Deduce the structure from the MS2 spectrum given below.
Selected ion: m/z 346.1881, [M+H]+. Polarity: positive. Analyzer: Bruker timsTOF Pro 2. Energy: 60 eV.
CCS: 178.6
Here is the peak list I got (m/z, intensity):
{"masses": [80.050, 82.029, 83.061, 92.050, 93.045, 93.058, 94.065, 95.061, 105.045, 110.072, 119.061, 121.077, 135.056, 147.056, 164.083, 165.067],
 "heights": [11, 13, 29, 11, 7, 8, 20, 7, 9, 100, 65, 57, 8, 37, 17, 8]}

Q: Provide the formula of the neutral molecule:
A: C17H23N5O3
Q: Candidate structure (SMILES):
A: c1c(C2C(C(=O)NCc3ccno3)CC(=O)N2C(C)(C)C)cnn1C
